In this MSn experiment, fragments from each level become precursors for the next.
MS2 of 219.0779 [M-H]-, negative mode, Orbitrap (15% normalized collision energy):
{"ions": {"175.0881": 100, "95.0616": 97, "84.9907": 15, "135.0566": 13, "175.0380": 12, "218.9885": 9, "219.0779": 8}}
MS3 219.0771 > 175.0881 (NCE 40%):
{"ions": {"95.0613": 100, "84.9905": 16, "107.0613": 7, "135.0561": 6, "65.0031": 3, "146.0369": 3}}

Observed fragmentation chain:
C11H11N2O3- -(CO2)-> C10H11N2O-
FORMULA: C11H12N2O3
SMILES: Cc1cc(C)n(Cc2ccc(C(=O)O)o2)n1
